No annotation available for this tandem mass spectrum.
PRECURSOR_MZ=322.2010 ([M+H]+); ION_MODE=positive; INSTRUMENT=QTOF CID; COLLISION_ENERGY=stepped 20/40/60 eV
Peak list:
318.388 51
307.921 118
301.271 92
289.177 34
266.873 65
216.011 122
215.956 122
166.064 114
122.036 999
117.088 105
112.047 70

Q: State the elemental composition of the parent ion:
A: C18H28NO4+
Q: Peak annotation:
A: 166.064 C12H8N+, 122.036 C7H6O2+
Q: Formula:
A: C18H27NO4
Q: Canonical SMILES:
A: CCCOc1ccc(CN2CCOC3(CCOC3)C2)cc1OC
